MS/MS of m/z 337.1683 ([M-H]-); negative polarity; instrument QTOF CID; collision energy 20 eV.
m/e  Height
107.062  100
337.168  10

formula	C19H22N4O2
fragments	107.062 C6H7N2-
smiles	Cc1cc(NC(=O)NCc2ccc(CN3CCCC3=O)cc2)ccn1
